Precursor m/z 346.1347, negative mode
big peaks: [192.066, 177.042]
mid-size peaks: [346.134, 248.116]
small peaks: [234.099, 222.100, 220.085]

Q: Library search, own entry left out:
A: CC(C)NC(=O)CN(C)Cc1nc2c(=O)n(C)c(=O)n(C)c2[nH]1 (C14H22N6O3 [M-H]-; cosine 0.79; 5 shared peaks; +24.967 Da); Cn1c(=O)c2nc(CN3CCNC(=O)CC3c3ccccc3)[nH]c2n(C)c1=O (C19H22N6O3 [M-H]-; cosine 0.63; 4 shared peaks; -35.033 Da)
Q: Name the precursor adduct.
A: [M-H]-
Q: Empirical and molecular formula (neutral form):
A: C16H21N5O2S
Q: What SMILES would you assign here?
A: CC(Cc1ccsc1)N(C)Cc1nc2c(=O)n(C)c(=O)n(C)c2[nH]1
Q: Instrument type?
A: Bruker timsTOF Pro 2
Q: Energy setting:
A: 40 eV
Q: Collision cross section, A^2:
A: 182.8
